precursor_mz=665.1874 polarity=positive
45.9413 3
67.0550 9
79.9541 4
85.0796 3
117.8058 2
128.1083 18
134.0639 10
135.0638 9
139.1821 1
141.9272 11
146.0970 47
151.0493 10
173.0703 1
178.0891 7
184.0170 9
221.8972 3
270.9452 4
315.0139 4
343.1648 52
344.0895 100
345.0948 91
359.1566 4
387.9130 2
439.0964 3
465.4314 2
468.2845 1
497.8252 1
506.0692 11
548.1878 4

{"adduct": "[2M+Na]+", "formula": "C14H15F4NO3", "fragments": "184.0170 C9H4FNNaO+, 67.0550 C5H7+", "smiles": "COc1cc(F)c(C(=O)N2CCC(O)(C(F)F)CC2)c(F)c1", "instrument": "Bruker timsTOF Pro 2", "collision_energy": "60 eV", "ccs": "249.8"}
